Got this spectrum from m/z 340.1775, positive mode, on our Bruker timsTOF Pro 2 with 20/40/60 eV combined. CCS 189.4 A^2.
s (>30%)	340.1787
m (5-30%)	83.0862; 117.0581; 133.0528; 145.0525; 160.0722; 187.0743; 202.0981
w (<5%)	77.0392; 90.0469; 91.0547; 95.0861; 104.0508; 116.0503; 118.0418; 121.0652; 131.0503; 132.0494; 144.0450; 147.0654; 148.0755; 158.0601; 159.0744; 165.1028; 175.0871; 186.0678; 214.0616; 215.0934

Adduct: [M+H]+
Precursor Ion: C18H22N5O2+
Formula: C18H21N5O2
Groups: methoxy; benzene ring
Smiles: COc1ccccc1-c1cn(Cc2noc(C3CCCCC3)n2)nn1
